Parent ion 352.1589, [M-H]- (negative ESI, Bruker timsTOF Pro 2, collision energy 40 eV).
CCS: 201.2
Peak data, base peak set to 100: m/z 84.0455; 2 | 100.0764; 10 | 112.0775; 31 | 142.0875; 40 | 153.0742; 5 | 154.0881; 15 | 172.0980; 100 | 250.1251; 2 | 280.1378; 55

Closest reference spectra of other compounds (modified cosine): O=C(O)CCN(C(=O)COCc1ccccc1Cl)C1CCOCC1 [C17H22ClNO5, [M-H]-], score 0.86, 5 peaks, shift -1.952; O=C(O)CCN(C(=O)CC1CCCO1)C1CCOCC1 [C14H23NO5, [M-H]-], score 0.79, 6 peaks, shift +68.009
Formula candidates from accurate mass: C18H27NO4S (+0.3 ppm), C15H28FNO5S (-3.0 ppm), C20H29Cl2N (-4.3 ppm), C14H23N7O2S (+7.9 ppm); 44 CHNOPSFCl formulas within 10 ppm
Neutral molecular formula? C18H27NO4S
Exercise: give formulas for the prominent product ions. 280.1378 C15H22NO2S-; 172.0980 C8H14NO3-; 154.0881 C8H12NO2-; 142.0875 C7H12NO2-; 112.0775 C6H10NO-
Groups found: carboxylic acid; amide; thiophene
Can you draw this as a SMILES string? OC(=O)CCN(C(=O)CCCc1cc(C)sc1C)C1CCOCC1
